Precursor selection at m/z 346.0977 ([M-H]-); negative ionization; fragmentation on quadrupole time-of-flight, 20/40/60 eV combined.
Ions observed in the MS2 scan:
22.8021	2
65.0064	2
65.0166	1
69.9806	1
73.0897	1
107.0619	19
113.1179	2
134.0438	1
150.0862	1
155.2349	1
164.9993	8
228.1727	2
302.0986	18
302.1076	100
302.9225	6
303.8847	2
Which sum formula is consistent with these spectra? C17H18ClN3O3. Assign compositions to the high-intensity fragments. 302.1076 C16H17ClN3O-, 164.9993 C8H4ClNO-, 107.0619 C6H7N2-. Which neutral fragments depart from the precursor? CO2 (carbon dioxide) to 302.1076. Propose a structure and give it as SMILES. C(C)C(NC(=O)c1cnn(C2CC2)c1)(C(=O)O)c1ccc(Cl)cc1.
